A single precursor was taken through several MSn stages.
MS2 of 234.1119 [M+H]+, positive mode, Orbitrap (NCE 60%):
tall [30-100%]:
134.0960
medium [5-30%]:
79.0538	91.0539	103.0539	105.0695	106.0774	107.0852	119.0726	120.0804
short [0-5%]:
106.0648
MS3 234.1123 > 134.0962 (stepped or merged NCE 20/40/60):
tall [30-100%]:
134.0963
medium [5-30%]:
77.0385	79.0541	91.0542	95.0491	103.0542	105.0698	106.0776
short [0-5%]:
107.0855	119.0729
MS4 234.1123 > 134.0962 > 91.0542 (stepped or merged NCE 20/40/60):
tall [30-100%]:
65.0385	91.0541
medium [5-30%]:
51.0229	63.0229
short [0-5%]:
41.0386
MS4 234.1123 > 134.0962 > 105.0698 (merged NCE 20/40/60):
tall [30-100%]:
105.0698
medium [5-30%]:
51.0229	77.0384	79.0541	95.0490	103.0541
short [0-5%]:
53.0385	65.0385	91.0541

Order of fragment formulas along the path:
C13H16NO3+ -(C4H4O3)-> C9H12N+ -(C2H5N)-> C7H7+
C13H16NO3+ -(C4H4O3)-> C9H12N+ -(CH3N)-> C8H9+
Formula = C13H15NO3
Smiles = Cc1ccc(N2CC(C(=O)O)CC2=O)cc1C
